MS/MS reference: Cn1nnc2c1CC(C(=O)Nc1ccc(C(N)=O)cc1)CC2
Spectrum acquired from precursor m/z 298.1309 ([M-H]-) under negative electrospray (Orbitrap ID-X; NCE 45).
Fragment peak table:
41.998 32 CNO-
92.051 38 C6H6N-
135.057 100 C7H7N2O-
